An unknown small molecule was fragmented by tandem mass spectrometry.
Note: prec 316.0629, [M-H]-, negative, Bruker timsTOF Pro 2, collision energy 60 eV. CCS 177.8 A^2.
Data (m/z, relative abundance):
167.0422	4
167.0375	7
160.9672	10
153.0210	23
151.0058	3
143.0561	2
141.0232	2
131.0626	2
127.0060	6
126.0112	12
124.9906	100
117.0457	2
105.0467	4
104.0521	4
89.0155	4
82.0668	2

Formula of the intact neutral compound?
C13H17Cl2N3O2
Molecular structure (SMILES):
CCC(C(=O)O)N1CCN(c2ncc(Cl)cc2Cl)CC1
